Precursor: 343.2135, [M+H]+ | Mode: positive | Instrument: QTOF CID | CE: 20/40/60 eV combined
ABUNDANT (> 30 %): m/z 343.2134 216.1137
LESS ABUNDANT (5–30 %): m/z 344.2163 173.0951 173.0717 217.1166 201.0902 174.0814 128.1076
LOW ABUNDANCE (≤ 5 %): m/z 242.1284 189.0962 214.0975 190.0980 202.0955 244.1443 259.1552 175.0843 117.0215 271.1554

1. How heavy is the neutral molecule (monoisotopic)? 342.2056
2. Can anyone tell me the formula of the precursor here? C19H27N4O2+
3. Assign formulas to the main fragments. 242.1284 C14H16N3O+, 216.1137 C12H14N3O+, 214.0975 C12H12N3O+, 174.0814 C10H10N2O+, 173.0717 C10H9N2O+, 128.1076 C7H14NO+
4. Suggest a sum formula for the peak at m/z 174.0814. C10H10N2O+
5. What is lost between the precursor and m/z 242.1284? C5H11NO
6. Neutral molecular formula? C19H26N4O2
7. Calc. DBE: 9
8. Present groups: methoxy; tertiary amine; aniline nitrogen; benzene ring; piperazine
9. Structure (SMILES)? N1(C2CCOCC2)CCN(c2nc3ccc(OC)cc3nc2C)CC1
